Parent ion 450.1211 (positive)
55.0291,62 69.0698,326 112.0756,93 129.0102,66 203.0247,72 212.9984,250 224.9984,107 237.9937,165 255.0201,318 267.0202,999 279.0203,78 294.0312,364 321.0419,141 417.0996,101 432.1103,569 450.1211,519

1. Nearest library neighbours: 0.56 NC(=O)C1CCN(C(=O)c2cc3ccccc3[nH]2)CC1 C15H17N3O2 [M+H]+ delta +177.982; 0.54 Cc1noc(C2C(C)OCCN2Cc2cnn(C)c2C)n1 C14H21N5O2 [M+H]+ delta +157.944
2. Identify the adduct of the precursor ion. [M+H]+
3. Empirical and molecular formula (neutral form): C19H21Cl2N7O2
4. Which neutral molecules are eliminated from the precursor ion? H2O (water) to 432.1103
5. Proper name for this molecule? JAK/HDAC-IN-1
6. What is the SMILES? O=C(CCCCCn1cc(Nc2ncc(Cl)c(Nc3ccc(Cl)cc3)n2)cn1)NO
7. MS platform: Orbitrap ID-X, MSn scans merged into one pseudo-MS2
8. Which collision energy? NCE 20/30/40/60 merged
